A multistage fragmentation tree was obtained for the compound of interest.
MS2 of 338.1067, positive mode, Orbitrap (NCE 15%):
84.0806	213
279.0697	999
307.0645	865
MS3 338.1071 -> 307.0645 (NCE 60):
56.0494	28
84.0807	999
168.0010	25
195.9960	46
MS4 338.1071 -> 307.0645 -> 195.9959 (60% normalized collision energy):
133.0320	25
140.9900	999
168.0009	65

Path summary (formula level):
C16H18ClFN3O2+ -(CH5N)-> C15H13ClFN2O2+ -(C6H9NO)-> C9H4ClFNO+
{"adduct": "[M+H]+", "formula": "C16H17ClFN3O2", "smiles": "CNC(=O)C1CCCCN1C(=O)c1[nH]c2ccc(F)cc2c1Cl"}
